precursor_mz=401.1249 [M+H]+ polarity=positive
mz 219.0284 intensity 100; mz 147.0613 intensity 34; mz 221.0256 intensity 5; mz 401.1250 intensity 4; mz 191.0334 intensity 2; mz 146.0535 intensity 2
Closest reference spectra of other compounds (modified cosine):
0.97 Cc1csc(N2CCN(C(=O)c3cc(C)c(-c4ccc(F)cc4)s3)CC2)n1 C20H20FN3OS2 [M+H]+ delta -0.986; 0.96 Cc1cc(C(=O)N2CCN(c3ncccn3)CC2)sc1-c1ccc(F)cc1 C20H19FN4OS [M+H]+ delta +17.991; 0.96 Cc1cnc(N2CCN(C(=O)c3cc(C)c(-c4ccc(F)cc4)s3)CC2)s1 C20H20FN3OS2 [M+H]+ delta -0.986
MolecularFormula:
C20H18F2N4OS
Precursor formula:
C20H19F2N4OS+
Annotation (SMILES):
c1(F)cnc(N2CCN(C(=O)c3cc(C)c(-c4ccc(F)cc4)s3)CC2)nc1
Instrument:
Bruker timsTOF Pro 2
Energy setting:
20/40/60 eV combined
CCS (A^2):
198.5
